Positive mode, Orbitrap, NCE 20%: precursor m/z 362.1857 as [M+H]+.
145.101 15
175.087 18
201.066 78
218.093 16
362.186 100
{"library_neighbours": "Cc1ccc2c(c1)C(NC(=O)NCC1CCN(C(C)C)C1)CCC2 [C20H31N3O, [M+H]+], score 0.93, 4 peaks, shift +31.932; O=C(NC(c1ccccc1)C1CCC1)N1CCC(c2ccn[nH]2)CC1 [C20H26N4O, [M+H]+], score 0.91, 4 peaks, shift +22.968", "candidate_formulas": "C14H24F5N3O2 (-1.2 ppm), C13H29ClFN3O5 (+1.2 ppm), C22H23N3O2 (-1.7 ppm), C11H25F2N5O6 (+3.1 ppm); 27 CHNOPSFCl formulas within 5 ppm", "formula": "C22H23N3O2", "fragments": "218.093 C11H12N3O2+, 201.066 C11H9N2O2+, 175.087 C10H11N2O+, 145.101 C11H13+", "rdbe": "13", "smiles": "Cn1c(=O)ccc2ccc(NC(=O)NC3(C)CCCc4ccccc43)cc21"}
